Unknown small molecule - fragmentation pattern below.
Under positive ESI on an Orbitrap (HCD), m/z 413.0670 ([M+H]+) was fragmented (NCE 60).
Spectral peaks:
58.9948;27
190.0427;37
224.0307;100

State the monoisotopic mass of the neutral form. 412.0599. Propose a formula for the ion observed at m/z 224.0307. C9H10N3S2+. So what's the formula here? C18H16N6S3. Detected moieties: aniline nitrogen, thioether, benzene ring, thiophene, pyrimidine. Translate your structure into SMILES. Nc1nc(SCc2nnc(Nc3ccccc3)s2)nc2sc3c(c12)CCC3.
